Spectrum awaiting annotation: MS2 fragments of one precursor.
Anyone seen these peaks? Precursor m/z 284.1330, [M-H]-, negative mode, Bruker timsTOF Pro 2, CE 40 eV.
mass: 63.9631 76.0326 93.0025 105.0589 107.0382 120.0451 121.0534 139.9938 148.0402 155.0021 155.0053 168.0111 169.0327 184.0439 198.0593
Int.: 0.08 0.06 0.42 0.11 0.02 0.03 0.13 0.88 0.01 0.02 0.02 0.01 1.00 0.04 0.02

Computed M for [M-H]-: 284.1330 + 1.0073 = 285.1403
A 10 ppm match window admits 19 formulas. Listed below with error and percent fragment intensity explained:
C14H23NO3S +1.4 ppm, 99%
C9H24ClN5OS +4.4 ppm, 75%
C7H20FN7O2S +6.9 ppm, 98%
Taking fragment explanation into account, C14H23NO3S ranks highest (+1.4 ppm; RDBE 4).
What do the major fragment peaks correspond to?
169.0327 C8H9O2S-, loss of C6H13NO
139.9938 C6H4O2S-, loss of C8H18NO
105.0589 C7H7N-, loss of C7H15O3S
93.0025 C2H5O2S-, loss of C12H17NO
63.9631 O2S-, loss of C14H22NO
Final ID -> CCS(=O)(=O)c1ccc(NCC(C)(O)C(C)C)cc1 | C14H23NO3S
